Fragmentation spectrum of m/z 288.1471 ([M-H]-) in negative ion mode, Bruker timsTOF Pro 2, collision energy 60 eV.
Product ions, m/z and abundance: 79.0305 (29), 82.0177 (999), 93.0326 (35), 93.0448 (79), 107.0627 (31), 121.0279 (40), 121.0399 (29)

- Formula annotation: C14H19N5O2
- Structure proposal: Cn1nccc1CC(=O)NC1CCCC1Oc1cn[nH]c1
